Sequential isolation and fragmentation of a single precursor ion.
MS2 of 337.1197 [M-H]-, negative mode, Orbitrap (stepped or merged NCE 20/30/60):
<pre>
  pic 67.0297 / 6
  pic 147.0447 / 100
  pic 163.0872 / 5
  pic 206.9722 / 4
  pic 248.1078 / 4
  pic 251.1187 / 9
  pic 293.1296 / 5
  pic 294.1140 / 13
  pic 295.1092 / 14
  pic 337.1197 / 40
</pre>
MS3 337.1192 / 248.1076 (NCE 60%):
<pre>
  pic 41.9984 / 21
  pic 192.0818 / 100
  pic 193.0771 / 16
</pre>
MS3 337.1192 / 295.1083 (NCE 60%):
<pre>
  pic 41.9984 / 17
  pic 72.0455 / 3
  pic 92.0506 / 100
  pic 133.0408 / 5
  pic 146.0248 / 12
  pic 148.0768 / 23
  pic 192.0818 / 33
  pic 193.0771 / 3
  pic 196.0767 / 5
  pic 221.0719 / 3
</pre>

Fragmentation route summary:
C19H17N2O4-, minus C2H2O gives C17H15N2O3-
FORMULA	C19H18N2O4
SMILES	c1ccc2c(c1)C(CC(=O)Nc1ccc(NC(=O)CC)cc1)OC2=O
